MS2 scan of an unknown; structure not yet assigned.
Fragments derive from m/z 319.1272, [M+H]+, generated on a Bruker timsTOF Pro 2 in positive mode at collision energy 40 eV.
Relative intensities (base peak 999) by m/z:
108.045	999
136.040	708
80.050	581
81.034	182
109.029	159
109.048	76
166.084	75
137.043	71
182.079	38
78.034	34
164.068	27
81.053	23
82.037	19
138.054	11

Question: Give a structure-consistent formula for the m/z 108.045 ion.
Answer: C6H6NO+
Question: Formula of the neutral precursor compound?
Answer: C14H17F3N2O3
Question: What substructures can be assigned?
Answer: amide; alcohol; piperidine; trifluoromethyl
Question: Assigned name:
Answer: [1-(4-cyclopropyl-1,3-oxazole-5-carbonyl)-4-(trifluoromethyl)piperidin-3-yl]methanol
Question: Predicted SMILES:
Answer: n1coc(C(=O)N2CCC(C(F)(F)F)C(CO)C2)c1C1CC1
